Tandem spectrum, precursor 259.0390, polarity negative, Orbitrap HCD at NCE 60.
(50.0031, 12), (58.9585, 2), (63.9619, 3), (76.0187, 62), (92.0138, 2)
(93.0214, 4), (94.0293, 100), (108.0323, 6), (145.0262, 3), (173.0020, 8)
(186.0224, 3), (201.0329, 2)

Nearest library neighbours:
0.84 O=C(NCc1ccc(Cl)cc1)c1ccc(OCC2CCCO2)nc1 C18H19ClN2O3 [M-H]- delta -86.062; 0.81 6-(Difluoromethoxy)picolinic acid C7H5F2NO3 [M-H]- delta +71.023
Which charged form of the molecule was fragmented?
[M-H]-
Formula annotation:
C9H12N2O5S
Structural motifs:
carboxylic acid, sulfonamide, pyridine
Assigned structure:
CCOc1ccc(S(=O)(=O)NCC(=O)O)cn1
